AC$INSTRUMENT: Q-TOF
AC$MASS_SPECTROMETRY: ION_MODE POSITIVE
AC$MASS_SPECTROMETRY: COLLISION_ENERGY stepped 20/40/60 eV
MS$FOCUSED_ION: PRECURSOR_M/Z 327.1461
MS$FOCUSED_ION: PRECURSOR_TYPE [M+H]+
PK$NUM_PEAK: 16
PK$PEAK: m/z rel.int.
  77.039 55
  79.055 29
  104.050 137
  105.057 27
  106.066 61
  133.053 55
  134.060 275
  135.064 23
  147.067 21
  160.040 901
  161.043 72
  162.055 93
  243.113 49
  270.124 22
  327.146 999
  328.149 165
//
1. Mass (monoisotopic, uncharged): 326.1379
2. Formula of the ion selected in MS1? C17H19N4O3+
3. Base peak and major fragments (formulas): 162.055 C9H8NO2+, 160.040 C9H6NO2+, 134.060 C8H8NO+, 106.066 C7H8N+, 104.050 C7H6N+
4. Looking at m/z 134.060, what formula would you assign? C8H8NO+
5. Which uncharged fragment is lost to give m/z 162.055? C8H11N3O
6. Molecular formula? C17H18N4O3
7. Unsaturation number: 11
8. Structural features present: amide; pyridine; piperidine; furan
9. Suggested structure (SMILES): Cc1ccc2oc(C(=O)N3CCC(c4nc(C)no4)CC3)cc2n1
